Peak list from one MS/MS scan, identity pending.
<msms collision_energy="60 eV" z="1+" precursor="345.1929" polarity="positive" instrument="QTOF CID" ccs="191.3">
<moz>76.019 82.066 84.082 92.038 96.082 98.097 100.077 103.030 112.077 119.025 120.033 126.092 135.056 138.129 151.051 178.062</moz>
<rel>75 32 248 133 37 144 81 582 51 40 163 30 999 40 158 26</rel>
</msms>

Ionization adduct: [M+H]+
MONOISOTOPIC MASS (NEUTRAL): 344.1848
Which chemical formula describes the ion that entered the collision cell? C18H25N4O3+
Dominant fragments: 135.056 C7H7N2O+; 100.077 C5H10NO+; 98.097 C6H12N+; 84.082 C5H10N+; 76.019 C5H2N+
Looking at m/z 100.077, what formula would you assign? C5H10NO+
m/z 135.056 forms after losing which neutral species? C11H18N2O2
Notable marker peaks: 84.082 = tetrahydropyridinium (piperidine type)
Write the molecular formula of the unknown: C18H24N4O3
Anyone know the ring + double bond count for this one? 9
Structure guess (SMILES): n1ccc(-c2noc(C(CC(C)C)N3CCCCC3=O)n2)cc1OC
